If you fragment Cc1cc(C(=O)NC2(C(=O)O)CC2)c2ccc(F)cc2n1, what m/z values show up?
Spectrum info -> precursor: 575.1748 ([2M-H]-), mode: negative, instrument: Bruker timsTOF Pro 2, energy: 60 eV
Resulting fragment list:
Dominant: 160.0569 [C10H7FN-] | Intermediate: 174.0724	213.0835 [C13H10FN2-] | Minor: 187.0668 [C11H8FN2-]	213.0475 [C12H6FN2O-]	215.0990 [C13H12FN2-]
Collision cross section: 232.4
